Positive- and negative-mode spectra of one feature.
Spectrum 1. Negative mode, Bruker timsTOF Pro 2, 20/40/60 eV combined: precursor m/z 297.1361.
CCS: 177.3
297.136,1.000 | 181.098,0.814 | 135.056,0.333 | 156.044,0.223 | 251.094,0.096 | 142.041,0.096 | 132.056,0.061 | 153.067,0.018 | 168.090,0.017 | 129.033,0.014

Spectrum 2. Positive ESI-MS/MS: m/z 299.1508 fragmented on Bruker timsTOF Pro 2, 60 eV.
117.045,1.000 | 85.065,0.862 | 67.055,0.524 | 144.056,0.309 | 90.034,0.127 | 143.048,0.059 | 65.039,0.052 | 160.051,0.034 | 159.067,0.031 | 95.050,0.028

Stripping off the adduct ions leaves 298.1434 from 297.1361 as [M-H]-, 298.1435 from 299.1508 as [M+H]+.
Composition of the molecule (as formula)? C16H18N4O2. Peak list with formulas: from the [M+H]+ precursor, 159.067 C8H7N4+, 117.045 C7H5N2+, 85.065 C5H9O+, 67.055 C5H7+, 65.039 C5H5+. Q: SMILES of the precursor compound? n1ccc2[nH]ccc2c1-c1noc(C2(OCC)CCCC2)n1.
